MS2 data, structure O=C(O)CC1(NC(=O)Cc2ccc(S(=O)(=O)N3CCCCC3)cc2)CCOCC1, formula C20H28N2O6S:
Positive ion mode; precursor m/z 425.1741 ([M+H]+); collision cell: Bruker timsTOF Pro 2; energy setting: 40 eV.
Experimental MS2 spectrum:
**large, 30-100%** 84.0808 [C5H10N+], 100.0759 [C5H10NO+], 125.0600 [C7H9O2+], 134.0604 [C8H8NO+], 174.1283 [C12H16N+], 198.0223 [C8H8NO3S+], 283.1111 [C13H19N2O3S+]
**medium, 5-30%** 113.0600 [C6H9O2+]
